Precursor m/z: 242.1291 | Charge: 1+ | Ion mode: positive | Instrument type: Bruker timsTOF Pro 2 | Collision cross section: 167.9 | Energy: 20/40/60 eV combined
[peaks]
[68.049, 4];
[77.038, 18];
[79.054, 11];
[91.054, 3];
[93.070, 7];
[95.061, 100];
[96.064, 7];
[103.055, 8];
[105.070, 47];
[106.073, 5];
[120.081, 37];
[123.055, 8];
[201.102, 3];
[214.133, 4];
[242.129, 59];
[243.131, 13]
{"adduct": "[M+H]+", "formula": "C14H15N3O", "groups": "amide, benzene ring", "smiles": "Cc1cccc(CNC(=O)c2cnc(C)cn2)c1", "name": "5-methyl-N-[(3-methylphenyl)methyl]pyrazine-2-carboxamide"}
